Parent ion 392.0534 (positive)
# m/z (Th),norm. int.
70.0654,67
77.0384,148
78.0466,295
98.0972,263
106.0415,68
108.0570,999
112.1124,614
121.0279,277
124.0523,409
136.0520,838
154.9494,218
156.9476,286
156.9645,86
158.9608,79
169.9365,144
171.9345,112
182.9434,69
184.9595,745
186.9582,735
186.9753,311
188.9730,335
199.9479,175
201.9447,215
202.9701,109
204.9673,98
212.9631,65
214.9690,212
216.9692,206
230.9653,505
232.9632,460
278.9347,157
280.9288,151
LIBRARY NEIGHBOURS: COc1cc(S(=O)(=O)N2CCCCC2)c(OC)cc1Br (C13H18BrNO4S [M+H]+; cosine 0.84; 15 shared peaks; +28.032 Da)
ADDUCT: [M+H]+
NEUTRAL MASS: 391.0453
FORMULA: C15H22BrNO4S
FRAGMENTS: 184.9595 C7H6BrO+; 136.0520 C8H8O2+; 108.0570 C7H8O+
DIAGNOSTIC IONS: 77.0384 = phenyl
SMILES: COc1cc(OC)c(S(=O)(=O)N2CCC(C)C(C)C2)cc1Br
INSTRUMENT: Bruker timsTOF Pro 2
COLLISION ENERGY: 40 eV
CCS: 179.7
